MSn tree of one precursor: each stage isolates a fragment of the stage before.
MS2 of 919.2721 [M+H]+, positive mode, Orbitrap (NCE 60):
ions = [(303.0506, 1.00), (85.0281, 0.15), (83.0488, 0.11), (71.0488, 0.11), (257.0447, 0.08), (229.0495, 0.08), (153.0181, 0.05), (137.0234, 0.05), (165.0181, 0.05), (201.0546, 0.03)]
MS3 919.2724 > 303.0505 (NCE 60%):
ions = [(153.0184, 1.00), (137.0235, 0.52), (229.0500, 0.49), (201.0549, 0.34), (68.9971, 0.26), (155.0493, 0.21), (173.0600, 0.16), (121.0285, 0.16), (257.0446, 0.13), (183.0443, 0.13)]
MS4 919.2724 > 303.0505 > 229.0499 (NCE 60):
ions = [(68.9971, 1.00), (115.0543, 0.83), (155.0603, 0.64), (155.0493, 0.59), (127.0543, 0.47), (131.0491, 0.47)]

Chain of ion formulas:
C39H51O25+ -(C24H40O18)-> C15H11O7+
Top-ranked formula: C39H50O25. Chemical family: Flavonoid glycosides. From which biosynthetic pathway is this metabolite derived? Shikimates and Phenylpropanoids / Flavonoids / Flavonols. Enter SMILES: CC1OC(OCC2OC(Oc3c(-c4ccc(O)c(O)c4)oc4cc(O)cc(O)c4c3=O)C(OC3OC(C)C(O)C(OC4OC(CO)C(O)C(O)C4O)C3O)C(O)C2O)C(O)C(O)C1O.
